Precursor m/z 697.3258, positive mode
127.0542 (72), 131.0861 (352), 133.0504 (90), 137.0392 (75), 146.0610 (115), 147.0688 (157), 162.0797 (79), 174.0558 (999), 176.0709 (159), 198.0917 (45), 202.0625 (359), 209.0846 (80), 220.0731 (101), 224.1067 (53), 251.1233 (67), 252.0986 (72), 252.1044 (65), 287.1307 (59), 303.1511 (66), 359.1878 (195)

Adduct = [2M+H]+
Formula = C20H20N4O2
Fragments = 202.0625 C10H8N3O2+; 147.0688 C7H7N4+; 146.0610 C9H8NO+; 133.0504 C6H5N4+; 131.0861 C10H11+
Groups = amide; methoxy; benzene ring
Name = 4-(2-benzylazetidine-1-carbonyl)-1-(3-methoxyphenyl)-1H-1,2,3-triazole
Smiles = COc1cccc(-n2cc(C(=O)N3CCC3Cc3ccccc3)nn2)c1
Instrument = Bruker timsTOF Pro 2
Collision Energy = 60 eV
Ccs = 259.1
